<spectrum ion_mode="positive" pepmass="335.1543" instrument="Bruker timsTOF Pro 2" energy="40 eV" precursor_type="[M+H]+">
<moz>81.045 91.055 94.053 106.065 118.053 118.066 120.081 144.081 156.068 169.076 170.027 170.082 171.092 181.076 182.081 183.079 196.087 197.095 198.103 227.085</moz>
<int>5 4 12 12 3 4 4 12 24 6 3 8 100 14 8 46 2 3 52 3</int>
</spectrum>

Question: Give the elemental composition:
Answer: C16H22N4O2S
Question: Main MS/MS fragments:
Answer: 198.103 C12H12N3+, 181.076 C12H9N2+, 169.076 C11H9N2+, 106.065 C7H8N+, 94.053 C5H6N2+
Question: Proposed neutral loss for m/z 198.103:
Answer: C4H11NO2S
Question: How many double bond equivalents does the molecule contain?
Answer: 8
Question: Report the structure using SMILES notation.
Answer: Cc1ccc(S(=O)(=O)N(C)C(C)C)cc1NCc1ncccn1
